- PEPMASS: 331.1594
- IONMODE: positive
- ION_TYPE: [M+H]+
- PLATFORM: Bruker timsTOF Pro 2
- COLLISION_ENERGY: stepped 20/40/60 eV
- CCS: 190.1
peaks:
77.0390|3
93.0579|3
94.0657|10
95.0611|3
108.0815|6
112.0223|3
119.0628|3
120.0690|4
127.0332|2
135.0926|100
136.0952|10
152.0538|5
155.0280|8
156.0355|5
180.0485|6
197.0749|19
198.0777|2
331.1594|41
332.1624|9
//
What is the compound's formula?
C17H22N4OS
Resolved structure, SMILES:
Cc1nc(CC2CC2)sc1C(=O)NC1CCCc2nn(C)cc21
Name:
2-(cyclopropylmethyl)-4-methyl-N-(2-methyl-4,5,6,7-tetrahydro-2H-indazol-4-yl)-1,3-thiazole-5-carboxamide
